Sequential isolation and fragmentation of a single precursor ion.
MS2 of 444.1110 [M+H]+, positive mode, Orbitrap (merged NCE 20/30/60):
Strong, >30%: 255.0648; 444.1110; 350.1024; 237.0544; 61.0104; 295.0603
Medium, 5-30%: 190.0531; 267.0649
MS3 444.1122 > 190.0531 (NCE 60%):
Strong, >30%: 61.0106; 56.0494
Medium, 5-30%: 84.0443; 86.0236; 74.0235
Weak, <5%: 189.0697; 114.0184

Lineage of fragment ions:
C22H22NO7S+ -(C15H10O4)-> C7H12NO3S+
{"formula": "C22H21NO7S", "class": "Flavonoids", "smiles": "C(=O)(O)C(CCSC)NC(=O)COc1cc(O)c2c(=O)cc(-c3ccccc3)oc2c1"}
